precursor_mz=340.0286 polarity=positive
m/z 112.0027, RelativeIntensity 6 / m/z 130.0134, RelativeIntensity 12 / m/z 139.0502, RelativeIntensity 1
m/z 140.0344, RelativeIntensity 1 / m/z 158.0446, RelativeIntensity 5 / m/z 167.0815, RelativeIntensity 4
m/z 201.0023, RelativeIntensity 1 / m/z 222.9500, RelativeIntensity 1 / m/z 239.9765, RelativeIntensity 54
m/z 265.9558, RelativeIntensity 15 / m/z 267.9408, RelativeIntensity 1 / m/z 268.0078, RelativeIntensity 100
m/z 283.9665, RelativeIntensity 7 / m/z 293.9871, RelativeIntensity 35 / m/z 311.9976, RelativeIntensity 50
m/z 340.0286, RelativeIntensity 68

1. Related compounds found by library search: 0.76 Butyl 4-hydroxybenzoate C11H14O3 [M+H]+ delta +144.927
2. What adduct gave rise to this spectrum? [M+H]+
3. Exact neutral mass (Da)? 339.0219
4. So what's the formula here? C13H14BrN3O3
5. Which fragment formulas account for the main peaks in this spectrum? 311.9976 C11H11BrN3O3+, 268.0078 C10H11BrN3O+, 239.9765 C8H7BrN3O+
6. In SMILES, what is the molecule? CCOc1nc(C(=O)N(CC)c2ccc(Br)cn2)co1
7. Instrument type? Orbitrap ID-X
8. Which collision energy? NCE 20
